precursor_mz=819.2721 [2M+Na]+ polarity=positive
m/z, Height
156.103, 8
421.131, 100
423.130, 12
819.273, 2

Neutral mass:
398.1413
Which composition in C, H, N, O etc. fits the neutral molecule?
C20H22N4O3S
MS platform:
Bruker timsTOF Pro 2
Energy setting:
stepped 20/40/60 eV
Collision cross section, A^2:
282.1
